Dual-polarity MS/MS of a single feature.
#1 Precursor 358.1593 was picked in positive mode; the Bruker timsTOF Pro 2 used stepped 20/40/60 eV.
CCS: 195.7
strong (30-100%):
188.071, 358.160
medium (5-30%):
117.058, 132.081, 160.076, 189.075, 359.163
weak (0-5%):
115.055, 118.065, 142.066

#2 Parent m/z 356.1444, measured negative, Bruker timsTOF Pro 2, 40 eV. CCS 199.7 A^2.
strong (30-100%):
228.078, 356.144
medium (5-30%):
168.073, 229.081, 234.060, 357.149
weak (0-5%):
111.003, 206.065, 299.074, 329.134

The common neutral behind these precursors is 357.1520 from 358.1593 as [M+H]+; 357.1517 from 356.1444 as [M-H]-.
FORMULA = C19H23N3O2S
FRAGMENTS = from the [M-H]- precursor, 168.073 C8H12N2S-
SMILES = CN1C(=O)CCc2cc(C(=O)Nc3nc(CC(C)(C)C)cs3)ccc21
